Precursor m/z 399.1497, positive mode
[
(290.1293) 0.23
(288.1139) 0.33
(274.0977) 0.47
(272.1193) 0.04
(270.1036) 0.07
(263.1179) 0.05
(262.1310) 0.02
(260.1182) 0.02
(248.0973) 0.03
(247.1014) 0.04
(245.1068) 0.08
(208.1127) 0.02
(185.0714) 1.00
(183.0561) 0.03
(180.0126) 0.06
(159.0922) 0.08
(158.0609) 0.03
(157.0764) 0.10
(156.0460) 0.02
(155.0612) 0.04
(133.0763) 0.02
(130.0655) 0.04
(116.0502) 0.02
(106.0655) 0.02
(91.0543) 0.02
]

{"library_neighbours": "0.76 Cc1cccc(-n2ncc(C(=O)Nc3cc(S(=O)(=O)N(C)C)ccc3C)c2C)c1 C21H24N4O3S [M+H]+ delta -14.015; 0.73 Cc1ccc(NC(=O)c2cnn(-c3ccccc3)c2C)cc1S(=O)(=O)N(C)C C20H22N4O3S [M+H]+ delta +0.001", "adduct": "[M+H]+", "candidate_formulas": "C22H23ClF4 (0.0 ppm), C20H22N4O3S (+2.9 ppm), C11H27N8O2PS2 (-3.0 ppm), C19H25Cl2FN4 (-4.0 ppm); 146 CHNOPSFCl formulas within 10 ppm", "formula": "C20H22N4O3S", "precursor_ion": "C20H23N4O3S+", "fragments": "288.1139 C18H14N3O+; 274.0977 C17H12N3O+; 185.0714 C11H9N2O+", "smiles": "Cc1ccc(S(=O)(=O)N(C)C)cc1NC(=O)c1cnn(-c2ccccc2C)c1", "instrument": "Bruker timsTOF Pro 2", "collision_energy": "40 eV", "ccs": "194.1"}
